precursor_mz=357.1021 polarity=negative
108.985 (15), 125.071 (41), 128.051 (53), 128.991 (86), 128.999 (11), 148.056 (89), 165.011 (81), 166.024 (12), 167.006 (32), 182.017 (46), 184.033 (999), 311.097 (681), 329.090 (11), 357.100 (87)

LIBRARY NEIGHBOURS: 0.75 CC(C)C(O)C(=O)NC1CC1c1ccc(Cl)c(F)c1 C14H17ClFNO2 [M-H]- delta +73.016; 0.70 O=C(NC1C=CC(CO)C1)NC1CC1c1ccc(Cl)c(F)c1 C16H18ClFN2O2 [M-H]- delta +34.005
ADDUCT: [M+HCOO]-
NEUTRAL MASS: 312.1041
FORMULA: C15H18ClFN2O2
NEUTRAL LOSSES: CH2O2 (formic acid from the adduct) to 311.097
SMILES: C1COCCC1NC(=O)NC1CC1c1ccc(Cl)c(F)c1
INSTRUMENT: Bruker timsTOF Pro 2
COLLISION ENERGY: stepped 20/40/60 eV
CCS: 187.9
